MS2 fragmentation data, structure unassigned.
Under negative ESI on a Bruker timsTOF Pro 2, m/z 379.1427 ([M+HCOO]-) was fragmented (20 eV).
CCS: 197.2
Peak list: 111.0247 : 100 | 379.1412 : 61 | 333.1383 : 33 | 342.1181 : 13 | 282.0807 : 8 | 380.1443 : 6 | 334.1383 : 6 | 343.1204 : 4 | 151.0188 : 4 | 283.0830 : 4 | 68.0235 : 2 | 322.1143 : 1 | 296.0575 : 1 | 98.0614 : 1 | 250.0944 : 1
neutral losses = CH2O2 (formic acid from the adduct) to 333.1383
formula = C16H19FN4O3
smiles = O=C(COc1cccc(F)c1)N1CCCC(O)(Cn2ccnn2)C1
name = 2-(3-fluorophenoxy)-1-{3-hydroxy-3-[(1H-1,2,3-triazol-1-yl)methyl]piperidin-1-yl}ethan-1-one
